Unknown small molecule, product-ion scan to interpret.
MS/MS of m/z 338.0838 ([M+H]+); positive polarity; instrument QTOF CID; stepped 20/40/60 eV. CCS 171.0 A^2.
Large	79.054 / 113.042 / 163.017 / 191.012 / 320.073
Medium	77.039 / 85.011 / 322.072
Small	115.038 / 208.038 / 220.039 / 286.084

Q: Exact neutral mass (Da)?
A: 337.0760
Q: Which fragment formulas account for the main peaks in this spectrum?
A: 320.073 C14H14F4NOS+, 208.038 C8H6F4NO+, 191.012 C8H3F4O+, 113.042 C6H9S+, 85.011 C4H5S+, 79.054 C6H7+, 77.039 C6H5+
Q: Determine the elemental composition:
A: C14H15F4NO2S
Q: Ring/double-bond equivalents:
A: 6
Q: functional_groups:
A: amide, alcohol, thioether, benzene ring, trifluoromethyl, aryl fluoride
Q: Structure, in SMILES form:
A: C1CC(O)(CNC(=O)c2cccc(C(F)(F)F)c2F)CCS1
